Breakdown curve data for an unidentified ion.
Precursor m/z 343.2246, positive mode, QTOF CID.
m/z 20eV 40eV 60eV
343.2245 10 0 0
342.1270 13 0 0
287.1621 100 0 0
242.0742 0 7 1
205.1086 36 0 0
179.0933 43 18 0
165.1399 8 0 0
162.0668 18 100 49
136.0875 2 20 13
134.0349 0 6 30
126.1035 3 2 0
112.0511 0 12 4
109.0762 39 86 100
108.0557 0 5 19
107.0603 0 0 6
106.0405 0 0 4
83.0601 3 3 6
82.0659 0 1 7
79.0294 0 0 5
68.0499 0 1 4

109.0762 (C6H9N2+) becomes the base peak at high energy, while 287.1621 (C14H19N6O+) holds that role at low energy.
{"adduct": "[M+H]+", "fragments": "287.1621 C14H19N6O+; 205.1086 C10H13N4O+; 179.0933 C8H11N4O+; 162.0668 C8H8N3O+; 136.0875 C7H10N3+; 134.0349 C6H4N3O+; 109.0762 C6H9N2+; 108.0557 C5H6N3+", "formula": "C18H26N6O", "smiles": "Cc1nn(C(C)(C)C)cc1C(C)NC(=O)Nc1cnc(C2CC2)nc1"}
